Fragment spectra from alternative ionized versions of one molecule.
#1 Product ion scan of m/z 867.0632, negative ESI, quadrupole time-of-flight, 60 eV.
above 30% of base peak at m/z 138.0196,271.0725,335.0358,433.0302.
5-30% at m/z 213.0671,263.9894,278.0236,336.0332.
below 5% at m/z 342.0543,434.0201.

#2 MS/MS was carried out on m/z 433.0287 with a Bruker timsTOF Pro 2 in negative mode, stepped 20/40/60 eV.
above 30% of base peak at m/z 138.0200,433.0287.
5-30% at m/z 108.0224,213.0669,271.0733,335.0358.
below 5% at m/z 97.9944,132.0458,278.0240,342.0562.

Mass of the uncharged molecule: 434.0352 from 867.0632 as [2M-H]-, 434.0360 from 433.0287 as [M-H]-.
MolecularFormula:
C17H14N4O6S2
Q: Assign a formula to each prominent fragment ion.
from the [M-H]- precursor, 335.0358 C14H11N2O6S-, 271.0733 C14H11N2O4-, 138.0200 C6H4NO3-, 132.0458 C8H6NO-
Canonical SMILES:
O=C(COc1ccc([N+](=O)[O-])cc1)Nc1ccc(S(=O)(=O)Nc2nccs2)cc1
